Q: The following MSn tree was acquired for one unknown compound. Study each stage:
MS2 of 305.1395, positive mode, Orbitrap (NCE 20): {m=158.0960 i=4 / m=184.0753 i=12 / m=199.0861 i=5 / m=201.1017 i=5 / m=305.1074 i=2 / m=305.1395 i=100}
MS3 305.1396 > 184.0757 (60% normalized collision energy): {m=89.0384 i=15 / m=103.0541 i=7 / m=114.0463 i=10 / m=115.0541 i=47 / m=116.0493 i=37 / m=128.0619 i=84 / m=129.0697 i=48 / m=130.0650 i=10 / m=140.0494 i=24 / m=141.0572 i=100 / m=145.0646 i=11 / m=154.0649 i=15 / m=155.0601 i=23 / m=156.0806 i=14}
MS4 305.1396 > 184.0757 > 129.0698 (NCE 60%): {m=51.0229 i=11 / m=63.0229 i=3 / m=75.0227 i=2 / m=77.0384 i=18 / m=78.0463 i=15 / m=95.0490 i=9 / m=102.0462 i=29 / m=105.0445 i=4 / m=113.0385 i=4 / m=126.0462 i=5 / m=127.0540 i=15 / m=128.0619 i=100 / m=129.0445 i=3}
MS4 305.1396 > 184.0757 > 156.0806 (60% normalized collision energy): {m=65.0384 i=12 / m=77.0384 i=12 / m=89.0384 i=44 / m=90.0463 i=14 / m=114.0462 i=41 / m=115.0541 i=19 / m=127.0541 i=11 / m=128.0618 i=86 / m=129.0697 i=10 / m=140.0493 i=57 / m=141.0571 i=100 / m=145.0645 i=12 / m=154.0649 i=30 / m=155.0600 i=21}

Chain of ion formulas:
C18H17N4O+ -(C6H7N3)-> C12H10NO+ -(C2HNO)-> C10H9+
C18H17N4O+ -(C6H7N3)-> C12H10NO+ -(CO)-> C11H10N+
Question: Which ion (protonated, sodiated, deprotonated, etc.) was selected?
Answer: [M+H]+
Question: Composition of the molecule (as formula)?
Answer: C18H16N4O
Question: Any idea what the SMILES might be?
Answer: Cc1ccc2nc(C)c(C(=O)NN=Cc3cccnc3)cc2c1
